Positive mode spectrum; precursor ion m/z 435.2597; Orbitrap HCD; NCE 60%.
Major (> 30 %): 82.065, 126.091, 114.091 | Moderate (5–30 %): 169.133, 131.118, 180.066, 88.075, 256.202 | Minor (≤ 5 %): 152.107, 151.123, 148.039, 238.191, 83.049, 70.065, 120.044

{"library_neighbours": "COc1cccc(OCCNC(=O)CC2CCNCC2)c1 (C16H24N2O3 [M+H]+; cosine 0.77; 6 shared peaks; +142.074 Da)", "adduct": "[M+H]+", "formula": "C22H34N4O5", "fragments": "126.091 C7H12NO+, 114.091 C6H12NO+, 82.065 C5H8N+", "smiles": "C1CC(CC(=O)NCCN2CCOCC2)CCN1C(=O)c1[nH]c(C)c(C(=O)OC)c1C"}
